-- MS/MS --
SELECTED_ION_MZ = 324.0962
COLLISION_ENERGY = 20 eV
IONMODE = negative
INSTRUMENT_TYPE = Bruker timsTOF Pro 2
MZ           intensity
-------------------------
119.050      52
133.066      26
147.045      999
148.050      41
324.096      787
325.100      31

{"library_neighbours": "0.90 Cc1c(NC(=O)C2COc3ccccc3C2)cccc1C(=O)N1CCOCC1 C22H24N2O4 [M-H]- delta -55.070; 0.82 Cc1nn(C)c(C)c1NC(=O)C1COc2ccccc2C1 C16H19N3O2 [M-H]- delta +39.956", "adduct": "[M-H]-", "formula": "C15H14F3N3O2", "fragments": "147.045 C9H7O2-, 119.050 C8H7O-", "groups": "amide, benzene ring, pyrazole, trifluoromethyl", "smiles": "O=C(Nc1cnn(CC(F)(F)F)c1)C1COc2ccccc2C1", "name": "N-[1-(2,2,2-trifluoroethyl)-1H-pyrazol-4-yl]-3,4-dihydro-2H-1-benzopyran-3-carboxamide"}
